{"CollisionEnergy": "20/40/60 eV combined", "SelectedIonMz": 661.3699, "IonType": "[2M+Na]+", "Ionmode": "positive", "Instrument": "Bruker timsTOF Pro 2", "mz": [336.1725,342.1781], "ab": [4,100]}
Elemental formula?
C17H25N3O3
